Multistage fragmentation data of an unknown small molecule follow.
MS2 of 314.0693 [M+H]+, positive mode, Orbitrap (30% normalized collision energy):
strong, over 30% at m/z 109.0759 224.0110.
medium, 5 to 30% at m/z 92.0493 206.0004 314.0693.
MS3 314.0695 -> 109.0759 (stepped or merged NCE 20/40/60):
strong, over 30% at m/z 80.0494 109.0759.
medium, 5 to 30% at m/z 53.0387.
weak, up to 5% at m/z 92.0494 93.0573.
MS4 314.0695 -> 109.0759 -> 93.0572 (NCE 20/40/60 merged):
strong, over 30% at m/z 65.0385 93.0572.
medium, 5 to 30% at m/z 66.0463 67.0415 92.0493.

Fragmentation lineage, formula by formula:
C16H13ClN3O2+ -(C10H4ClNO2)-> C6H9N2+ -(H2N)-> C6H7N+
1. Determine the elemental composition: C16H12ClN3O2
2. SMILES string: O=C(NCc1cccnc1)c1c[nH]c2ccc(Cl)cc2c1=O
